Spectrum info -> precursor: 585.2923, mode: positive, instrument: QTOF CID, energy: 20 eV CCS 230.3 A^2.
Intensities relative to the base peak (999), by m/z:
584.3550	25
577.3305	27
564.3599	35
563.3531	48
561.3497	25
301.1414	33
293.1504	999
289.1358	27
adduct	[2M+H]+
formula	C15H20N2O4
smiles	CC1C(O)CCCN1C(=O)NCc1cccc(C(=O)O)c1
